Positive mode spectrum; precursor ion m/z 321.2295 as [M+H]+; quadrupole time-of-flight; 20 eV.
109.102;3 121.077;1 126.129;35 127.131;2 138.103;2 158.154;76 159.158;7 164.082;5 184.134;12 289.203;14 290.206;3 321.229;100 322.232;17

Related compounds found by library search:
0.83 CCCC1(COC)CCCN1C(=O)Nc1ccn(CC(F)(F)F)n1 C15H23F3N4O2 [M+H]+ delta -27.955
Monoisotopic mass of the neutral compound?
320.2212
Which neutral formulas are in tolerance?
C15H33N2O3P (-2.0 ppm), C17H28N4O2 (+3.1 ppm), C12H29ClN8 (+5.8 ppm); 12 CHNOPSFCl formulas within 10 ppm
What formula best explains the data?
C17H28N4O2
What's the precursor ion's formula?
C17H29N4O2+
Annotate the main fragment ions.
289.203 C16H25N4O+, 184.134 C10H18NO2+, 164.082 C8H10N3O+, 158.154 C9H20NO+, 126.129 C8H16N+
Q: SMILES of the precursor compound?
CCCC1(COC)CCCN1C(=O)NC1CCc2[nH]ncc2C1
